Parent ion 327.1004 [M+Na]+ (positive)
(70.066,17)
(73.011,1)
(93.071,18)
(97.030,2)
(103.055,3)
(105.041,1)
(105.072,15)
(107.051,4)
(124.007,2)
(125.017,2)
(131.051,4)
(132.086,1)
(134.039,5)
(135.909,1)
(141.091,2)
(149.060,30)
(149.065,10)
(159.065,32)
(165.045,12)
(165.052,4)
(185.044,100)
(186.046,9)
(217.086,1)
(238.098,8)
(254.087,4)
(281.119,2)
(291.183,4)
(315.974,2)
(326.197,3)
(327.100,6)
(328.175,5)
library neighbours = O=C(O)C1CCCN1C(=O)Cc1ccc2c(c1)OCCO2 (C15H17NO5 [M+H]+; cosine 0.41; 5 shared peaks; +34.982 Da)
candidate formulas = C15H19F3OS (+1.0 ppm), C13H16N6OS (+1.8 ppm), C18H13FN4 (-4.1 ppm), C8H16F4N6S (+6.1 ppm); 48 CHNOPSFCl formulas within 10 ppm
formula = C13H16N6OS
fragments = 185.044 C7H6N4NaO+, 165.045 C6H10N2NaS+
rdbe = 9
smiles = CCCc1csc(NC(=O)Nc2ccn(CCC#N)n2)n1
instrument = Bruker timsTOF Pro 2
collision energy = stepped 20/40/60 eV
ccs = 254.4
